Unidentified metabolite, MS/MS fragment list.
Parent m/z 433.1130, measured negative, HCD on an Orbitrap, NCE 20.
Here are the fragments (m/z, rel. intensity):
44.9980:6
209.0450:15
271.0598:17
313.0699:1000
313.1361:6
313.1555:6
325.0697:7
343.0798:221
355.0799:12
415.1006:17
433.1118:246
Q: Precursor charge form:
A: [M-H]-
Q: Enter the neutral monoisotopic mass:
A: 434.1213
Q: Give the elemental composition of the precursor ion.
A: C21H21O10-
Q: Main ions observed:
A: 343.0798 C18H15O7-, 313.0699 C17H13O6-
Q: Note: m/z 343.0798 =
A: C18H15O7-
Q: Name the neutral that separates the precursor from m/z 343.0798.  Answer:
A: C3H6O3
Q: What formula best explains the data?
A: C21H22O10
Q: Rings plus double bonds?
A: 11
Q: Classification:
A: Phenylpropanoids and polyketides > Flavonoids > Flavonoid glycosides
Q: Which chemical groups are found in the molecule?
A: ketone, phenol, alcohol, benzene ring
Q: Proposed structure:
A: O=C1CC(c2ccc(O)cc2)Oc2cc(O)c(C3OC(CO)C(O)C(O)C3O)c(O)c21
Q: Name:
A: Naringenin-6-C-glucoside
